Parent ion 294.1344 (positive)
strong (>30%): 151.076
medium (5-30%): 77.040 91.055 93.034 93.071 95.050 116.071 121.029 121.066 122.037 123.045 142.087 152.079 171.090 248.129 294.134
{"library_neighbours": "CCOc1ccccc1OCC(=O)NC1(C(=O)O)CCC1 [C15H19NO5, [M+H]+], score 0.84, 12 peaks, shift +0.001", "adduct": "[M+H]+", "formula": "C15H19NO5", "fragments": "248.129 C14H18NO3+; 151.076 C9H11O2+; 123.045 C7H7O2+; 122.037 C7H6O2+; 121.066 C8H9O+; 121.029 C7H5O2+; 95.050 C6H7O+; 77.040 C6H5+", "neutral_losses": "CH2O2 (formic acid (or H2O + CO)) to 248.129", "diagnostic_ions": "77.040 = phenyl", "groups": "carboxylic acid; amide; methoxy; benzene ring", "smiles": "COc1ccccc1OC(C)C(=O)NC(C(=O)O)C1CC1", "name": "2-cyclopropyl-2-[2-(2-methoxyphenoxy)propanamido]acetic acid", "instrument": "Bruker timsTOF Pro 2", "collision_energy": "20/40/60 eV combined", "ccs": "166.3"}
